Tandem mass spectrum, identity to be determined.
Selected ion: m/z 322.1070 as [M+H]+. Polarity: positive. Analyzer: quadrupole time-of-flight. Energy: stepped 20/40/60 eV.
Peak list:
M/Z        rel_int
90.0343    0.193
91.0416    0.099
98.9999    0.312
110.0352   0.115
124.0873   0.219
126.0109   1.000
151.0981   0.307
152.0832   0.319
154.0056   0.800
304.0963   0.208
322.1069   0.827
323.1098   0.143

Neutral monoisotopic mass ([M+H]+): 322.1070 - 1.0073 = 321.0997 Da
63 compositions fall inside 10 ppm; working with C14H16ClN5O2 (+1.5 ppm; RDBE 9).
Diagnostic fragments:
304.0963 C14H15ClN5O+, loss of water (H2O)
154.0056 C7H5ClNO+, loss of C7H12N4O
151.0981 C7H11N4+, loss of C7H6ClNO2
126.0109 C6H5ClN+, loss of C8H12N4O2
124.0873 C6H10N3+, loss of C8H7ClN2O2
110.0352 C4H4N3O+, loss of C10H13ClN2O
91.0416 C6H5N+, loss of C8H12ClN4O2
90.0343 C6H4N+, loss of C8H13ClN4O2
Here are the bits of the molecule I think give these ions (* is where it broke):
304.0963 *CCC(NC(=O)c1cncc(Cl)c1C)C(*)c1nc(C)n[nH]1
154.0056 *C(=O)c1cncc(Cl)c1C
126.0109 *c1cncc(Cl)c1C
110.0352 *OC(*)c1nc(C)n[nH]1
Candidate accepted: Cc1n[nH]c(C2OCCC2NC(=O)c2cncc(Cl)c2C)n1, C14H16ClN5O2.
